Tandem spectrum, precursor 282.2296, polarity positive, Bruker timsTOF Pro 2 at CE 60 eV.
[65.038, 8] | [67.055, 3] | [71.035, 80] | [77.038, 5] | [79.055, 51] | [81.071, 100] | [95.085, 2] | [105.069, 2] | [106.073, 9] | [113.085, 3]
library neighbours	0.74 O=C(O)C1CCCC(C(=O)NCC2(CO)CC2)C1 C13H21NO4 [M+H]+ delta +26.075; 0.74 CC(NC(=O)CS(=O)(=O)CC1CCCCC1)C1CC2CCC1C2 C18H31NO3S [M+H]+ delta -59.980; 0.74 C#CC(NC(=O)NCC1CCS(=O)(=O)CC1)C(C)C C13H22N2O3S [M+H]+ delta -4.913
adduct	[M+H]+
formula	C14H27N5O
fragments	81.071 C6H9+, 79.055 C6H7+, 71.035 CH3N4+, 65.038 C5H5+
rdbe	4
smiles	C1(C(C)(CO)NCc2nnnn2CCC)CCCCC1
name	2-cyclohexyl-2-{[(1-propyl-1H-1,2,3,4-tetrazol-5-yl)methyl]amino}propan-1-ol
